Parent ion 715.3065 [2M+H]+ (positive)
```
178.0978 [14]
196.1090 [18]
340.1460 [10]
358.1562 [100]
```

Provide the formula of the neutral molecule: C19H20FN3O3. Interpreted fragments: 358.1562 C19H21FN3O3+; 340.1460 C19H19FN3O2+; 178.0978 C9H12N3O+. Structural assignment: O=C(O)c1cn[nH]c1C1CCCCN1C(=O)CC=Cc1cccc(F)c1. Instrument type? Bruker timsTOF Pro 2. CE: 40 eV. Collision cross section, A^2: 252.0.
